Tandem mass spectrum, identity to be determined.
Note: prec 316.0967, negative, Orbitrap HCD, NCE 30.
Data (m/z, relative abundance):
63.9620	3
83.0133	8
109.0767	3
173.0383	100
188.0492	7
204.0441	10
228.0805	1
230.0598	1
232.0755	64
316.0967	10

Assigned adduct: [M-H]-. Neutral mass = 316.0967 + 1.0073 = 317.1040 Da.
Elemental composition C12H19N3O5S (-1.8 ppm, RDBE 5), picked from 28 formulas within 5 ppm.
Fragment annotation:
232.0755 C8H14N3O3S-, loss of C4H4O2
204.0441 C6H10N3O3S-, loss of C6H8O2
188.0492 C6H10N3O2S-, loss of C6H8O3
173.0383 C6H9N2O2S-, loss of C6H9NO3
83.0133 C4H3O2-, loss of C8H15N3O3S
63.9620 O2S-, loss of C12H18N3O3
Proposed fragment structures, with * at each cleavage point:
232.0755 *OCCN(*)S(=O)(=O)c1cn(CC)c(C)n1
188.0492 *N(*)S(=O)(=O)c1cn(CC)c(C)n1
173.0383 *S(=O)(=O)c1cn(CC)c(C)n1
83.0133 *CC(*)CC(=O)O
These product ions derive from C1(CC(=O)O)CN(S(=O)(=O)c2cn(CC)c(C)n2)CCO1, molecular formula C12H19N3O5S.
